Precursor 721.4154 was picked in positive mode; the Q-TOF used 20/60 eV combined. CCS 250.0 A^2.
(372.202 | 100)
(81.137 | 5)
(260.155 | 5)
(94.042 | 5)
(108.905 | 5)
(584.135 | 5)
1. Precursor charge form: [2M+Na]+
2. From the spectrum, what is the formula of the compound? C17H27N5O3
3. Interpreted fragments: 94.042 C4H4N3+
4. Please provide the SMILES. COCC1(CNC(=O)NC2CCCN(c3ccn(C)n3)C2=O)CCC1
